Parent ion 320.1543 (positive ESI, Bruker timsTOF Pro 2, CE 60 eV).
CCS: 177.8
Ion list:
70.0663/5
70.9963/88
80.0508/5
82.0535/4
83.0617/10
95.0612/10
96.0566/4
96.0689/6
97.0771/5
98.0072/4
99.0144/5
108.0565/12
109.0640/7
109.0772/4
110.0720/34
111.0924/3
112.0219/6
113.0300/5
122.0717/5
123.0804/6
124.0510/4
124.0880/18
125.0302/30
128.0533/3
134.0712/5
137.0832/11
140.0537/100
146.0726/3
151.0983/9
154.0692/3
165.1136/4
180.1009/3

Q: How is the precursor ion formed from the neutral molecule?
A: [M+H]+
Q: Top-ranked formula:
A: C15H21N5OS
Q: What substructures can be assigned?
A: lactam; tertiary amine; piperazine; pyrazole; thiazole
Q: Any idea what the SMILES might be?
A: Cn1cc(N2CCN(Cc3csc(CCC)n3)CC2=O)cn1
